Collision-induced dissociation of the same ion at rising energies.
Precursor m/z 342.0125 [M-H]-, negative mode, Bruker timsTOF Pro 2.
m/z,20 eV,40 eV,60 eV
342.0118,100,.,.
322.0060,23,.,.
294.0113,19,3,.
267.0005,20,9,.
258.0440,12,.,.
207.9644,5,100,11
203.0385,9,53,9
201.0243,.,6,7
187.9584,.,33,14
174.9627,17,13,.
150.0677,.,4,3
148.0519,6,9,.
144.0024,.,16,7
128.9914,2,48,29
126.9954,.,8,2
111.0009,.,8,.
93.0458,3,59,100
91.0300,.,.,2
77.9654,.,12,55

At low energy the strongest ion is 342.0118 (C13H10ClFN3O3S-), but at high energy 93.0458 (C5H5N2-) outgrows it.
Composition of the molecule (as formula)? C13H11ClFN3O3S. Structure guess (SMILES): O=C(CNS(=O)(=O)c1cc(Cl)ccc1F)Nc1cccnc1.
